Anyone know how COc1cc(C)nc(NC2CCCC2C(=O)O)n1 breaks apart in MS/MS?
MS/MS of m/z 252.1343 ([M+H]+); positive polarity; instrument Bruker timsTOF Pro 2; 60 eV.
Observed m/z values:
81.0449: 5 <C4H5N2+>, 83.0247: 88, 84.0450: 70 <C4H6NO+>, 91.0297: 11 <C5H3N2+>, 93.0452: 24 <C5H5N2+>, 95.0500: 80 <C6H7O+>, 95.0612: 11 <C5H7N2+>, 97.0638: 8 <C6H9O+>, 98.0721: 21 <C4H8N3+>, 108.0322: 16 <C5H4N2O+>, 108.0566: 32 <C5H6N3+>, 109.0398: 8 <C5H5N2O+>, 123.0561: 100 <C6H7N2O+>, 125.0593: 6, 140.0824: 21 <C6H10N3O+>, 149.0582: 6, 150.0664: 6 <C7H8N3O+>, 162.0671: 7 <C8H8N3O+>, 164.0823: 65 <C8H10N3O+>, 178.0977: 5 <C9H12N3O+>
